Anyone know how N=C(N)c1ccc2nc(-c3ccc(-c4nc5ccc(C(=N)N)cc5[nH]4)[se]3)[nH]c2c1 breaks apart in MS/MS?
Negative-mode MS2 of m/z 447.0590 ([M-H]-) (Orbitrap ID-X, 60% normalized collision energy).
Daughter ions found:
LARGE at m/z 350.115, 367.141.
MEDIUM at m/z 333.088, 348.099, 365.125, 413.006 [C20H9N6Se-], 430.031 [C20H12N7Se-].
